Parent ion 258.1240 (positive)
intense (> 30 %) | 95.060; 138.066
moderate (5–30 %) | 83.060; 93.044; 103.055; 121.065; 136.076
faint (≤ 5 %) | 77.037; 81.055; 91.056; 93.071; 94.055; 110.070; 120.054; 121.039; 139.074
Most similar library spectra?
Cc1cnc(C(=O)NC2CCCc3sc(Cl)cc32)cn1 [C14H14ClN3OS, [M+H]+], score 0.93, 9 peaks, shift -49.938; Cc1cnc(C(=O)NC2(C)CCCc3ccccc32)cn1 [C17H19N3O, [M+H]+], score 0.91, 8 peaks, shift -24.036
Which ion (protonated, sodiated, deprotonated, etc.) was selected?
[M+H]+
Which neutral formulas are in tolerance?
C14H15N3O2 (+1.2 ppm), C9H15F4N3O (+6.2 ppm), C7H12FN9O (+7.2 ppm); 17 CHNOPSFCl formulas within 10 ppm
State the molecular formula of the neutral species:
C14H15N3O2
Precursor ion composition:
C14H16N3O2+
Top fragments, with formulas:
138.066 C6H8N3O+, 136.076 C8H10NO+, 121.065 C8H9O+, 95.060 C5H7N2+, 93.044 C5H5N2+
Calculate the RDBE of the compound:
9
Which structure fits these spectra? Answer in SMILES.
Cc1cnc(C(=O)NC2CCCc3occc32)cn1
MS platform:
Bruker timsTOF Pro 2
Which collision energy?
40 eV
Collision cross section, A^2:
169.4
